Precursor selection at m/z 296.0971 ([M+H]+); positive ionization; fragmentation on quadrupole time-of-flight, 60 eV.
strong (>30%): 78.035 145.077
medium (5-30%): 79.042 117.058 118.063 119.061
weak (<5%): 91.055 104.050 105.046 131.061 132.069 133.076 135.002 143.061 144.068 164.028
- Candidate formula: C15H13N5S
- What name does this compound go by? N-(2-{imidazo[1,2-a]pyridin-2-yl}ethyl)thieno[2,3-d]pyrimidin-4-amine
- What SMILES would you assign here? c1ccn2cc(CCNc3ncnc4sccc34)nc2c1
